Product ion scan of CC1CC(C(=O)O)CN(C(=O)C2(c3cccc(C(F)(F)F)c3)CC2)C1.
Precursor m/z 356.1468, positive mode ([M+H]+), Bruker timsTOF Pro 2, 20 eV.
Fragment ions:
big peaks (over 30%): [356.147, 185.058, 338.136, 213.053]
mid-size peaks (5 to 30%): [310.142, 126.092, 98.097]
small peaks (up to 5%): [328.153]
